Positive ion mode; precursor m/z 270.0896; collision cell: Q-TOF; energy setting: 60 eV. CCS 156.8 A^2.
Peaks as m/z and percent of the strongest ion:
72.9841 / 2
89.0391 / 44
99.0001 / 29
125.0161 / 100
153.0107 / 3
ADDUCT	[M+H]+
DIAGNOSTIC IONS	125.0161 = chlorobenzyl
FORMULA	C13H16ClNO3
RDBE	6
GROUPS	carboxylic acid; amide; benzene ring; aryl chloride
NAME	2-[1-(3-chloro-2-methylphenyl)-N-methylformamido]butanoic acid
SMILES	c1ccc(Cl)c(C)c1C(=O)N(C)C(CC)C(=O)O
